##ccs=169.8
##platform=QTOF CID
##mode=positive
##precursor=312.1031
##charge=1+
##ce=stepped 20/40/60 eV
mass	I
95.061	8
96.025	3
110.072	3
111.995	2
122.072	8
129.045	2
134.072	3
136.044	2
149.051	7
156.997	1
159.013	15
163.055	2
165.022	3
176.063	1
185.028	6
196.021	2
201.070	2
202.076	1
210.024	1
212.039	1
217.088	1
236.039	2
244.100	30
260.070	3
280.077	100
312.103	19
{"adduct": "[M+H]+", "candidate_formulas": "C11H22NO5PS (+0.6 ppm), C11H20ClFN3O2P (-2.4 ppm), C13H15ClFN5O (+2.9 ppm), C9H19FN5O2PS (-7.4 ppm), C11H17N7S2 (-9.2 ppm); 46 CHNOPSFCl formulas within 10 ppm", "formula": "C13H15ClFN5O", "fragments": "280.077 C12H12ClFN5+; 244.100 C12H11FN5+; 159.013 C6H5ClFN2+", "smiles": "COCc1nc2n(n1)CC(Nc1c(F)cncc1Cl)CC2"}
